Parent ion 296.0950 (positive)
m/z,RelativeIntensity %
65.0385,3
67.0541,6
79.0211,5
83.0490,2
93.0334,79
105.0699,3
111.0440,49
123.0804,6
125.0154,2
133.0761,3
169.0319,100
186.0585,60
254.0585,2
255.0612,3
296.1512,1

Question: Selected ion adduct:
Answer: [M+H]+
Question: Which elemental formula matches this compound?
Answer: C14H17NO4S
Question: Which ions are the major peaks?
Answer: 186.0585 C8H12NO2S+; 169.0319 C8H9O2S+; 111.0440 C6H7O2+; 93.0334 C6H5O+; 67.0541 C5H7+; 65.0385 C5H5+
Question: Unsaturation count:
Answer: 7
Question: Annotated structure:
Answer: Cc1ccc(S(=O)(=O)NC2C=CC(C(=O)O)C2)cc1C
Question: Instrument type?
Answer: Orbitrap ID-X
Question: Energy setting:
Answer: NCE 15%
